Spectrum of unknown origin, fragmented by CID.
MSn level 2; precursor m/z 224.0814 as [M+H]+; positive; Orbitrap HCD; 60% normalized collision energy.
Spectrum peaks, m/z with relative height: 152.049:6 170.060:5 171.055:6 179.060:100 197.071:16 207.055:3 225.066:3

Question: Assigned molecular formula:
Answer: C13H9N3O
Question: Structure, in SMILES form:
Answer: NC(=O)c1cccc2nc3ccccc3nc12
Question: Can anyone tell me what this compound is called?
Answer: phenazine-1-carboxamide
Question: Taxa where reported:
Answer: Pseudomonas aeruginosa
